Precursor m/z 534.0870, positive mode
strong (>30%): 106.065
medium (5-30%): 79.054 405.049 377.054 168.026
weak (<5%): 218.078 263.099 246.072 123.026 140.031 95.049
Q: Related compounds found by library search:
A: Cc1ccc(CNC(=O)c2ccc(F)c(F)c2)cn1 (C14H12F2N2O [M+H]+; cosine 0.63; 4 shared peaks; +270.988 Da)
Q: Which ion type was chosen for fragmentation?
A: [M+H]+
Q: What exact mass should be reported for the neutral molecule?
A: 533.0808
Q: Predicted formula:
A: C23H15F8N3OS
Q: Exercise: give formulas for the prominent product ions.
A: 405.049 C17H11F6N2OS+; 377.054 C16H11F6N2S+; 168.026 C8H4F2NO+; 106.065 C7H8N+; 79.054 C6H7+
Q: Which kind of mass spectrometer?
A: Orbitrap ID-X
Q: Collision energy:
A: merged NCE 15/20/60
